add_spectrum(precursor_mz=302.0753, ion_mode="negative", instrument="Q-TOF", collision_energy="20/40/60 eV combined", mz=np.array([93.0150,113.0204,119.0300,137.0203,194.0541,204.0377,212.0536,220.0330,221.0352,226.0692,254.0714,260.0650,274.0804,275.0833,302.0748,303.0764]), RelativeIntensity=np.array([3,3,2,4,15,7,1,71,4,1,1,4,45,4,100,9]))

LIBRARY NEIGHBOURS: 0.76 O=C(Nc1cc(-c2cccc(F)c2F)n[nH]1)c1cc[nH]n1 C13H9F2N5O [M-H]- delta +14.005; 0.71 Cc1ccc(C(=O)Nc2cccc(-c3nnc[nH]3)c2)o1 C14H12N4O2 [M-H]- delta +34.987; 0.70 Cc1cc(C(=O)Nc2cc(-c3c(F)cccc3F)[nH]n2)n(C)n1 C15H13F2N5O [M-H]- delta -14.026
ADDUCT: [M-H]-
NEUTRAL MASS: 303.0819
FORMULA: C15H11F2N3O2
FRAGMENTS: 274.0804 C14H10F2N3O-, 220.0330 C10H4F2N3O-, 194.0541 C9H6F2N3-
NEUTRAL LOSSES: CO (carbon monoxide) to 274.0804
RDBE: 11
GROUPS: amide; benzene ring; furan; pyrazole; aryl fluoride
SMILES: Cc1occc1C(=O)Nc1cc(-c2c(F)cccc2F)[nH]n1
